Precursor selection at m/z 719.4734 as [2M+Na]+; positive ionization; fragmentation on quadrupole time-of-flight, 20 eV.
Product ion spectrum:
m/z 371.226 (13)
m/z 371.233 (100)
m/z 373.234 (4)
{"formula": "C20H32N2O3"}
